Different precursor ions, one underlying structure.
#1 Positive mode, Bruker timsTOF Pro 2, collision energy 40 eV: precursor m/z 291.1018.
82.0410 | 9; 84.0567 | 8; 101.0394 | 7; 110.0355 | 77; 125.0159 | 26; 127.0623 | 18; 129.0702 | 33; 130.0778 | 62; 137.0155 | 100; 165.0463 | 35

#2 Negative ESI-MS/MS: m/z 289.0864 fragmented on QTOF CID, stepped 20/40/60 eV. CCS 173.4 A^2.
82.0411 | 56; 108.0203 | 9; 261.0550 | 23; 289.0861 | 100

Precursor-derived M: 290.0945 from 291.1018 as [M+H]+; 290.0937 from 289.0864 as [M-H]-.
formula	C14H15ClN4O
fragments	from the [M-H]- precursor, 261.0550 C12H10ClN4O-, 108.0203 C4H2N3O-, 82.0411 C3H4N3-
smiles	O=C(Nc1cn[nH]c1)NC1(c2ccc(Cl)cc2)CCC1
